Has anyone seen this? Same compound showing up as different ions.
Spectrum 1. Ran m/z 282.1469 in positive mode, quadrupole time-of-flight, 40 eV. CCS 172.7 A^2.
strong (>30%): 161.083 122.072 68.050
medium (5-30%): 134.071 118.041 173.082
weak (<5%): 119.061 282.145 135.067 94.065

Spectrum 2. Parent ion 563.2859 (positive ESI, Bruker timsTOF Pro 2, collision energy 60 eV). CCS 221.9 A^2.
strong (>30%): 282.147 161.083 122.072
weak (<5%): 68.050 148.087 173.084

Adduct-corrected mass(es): 281.1396 from 282.1469 as [M+H]+; 281.1393 from 563.2859 as [2M+H]+.
Give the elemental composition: C14H15N7
Annotate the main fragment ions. from the [M+H]+ precursor, 173.082 C9H9N4+, 161.083 C8H9N4+, 134.071 C7H8N3+, 122.072 C6H8N3+, 118.041 C6H4N3+
Assigned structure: Cc1cc(C#N)nc(N2CCn3c(nnc3C3CC3)C2)n1
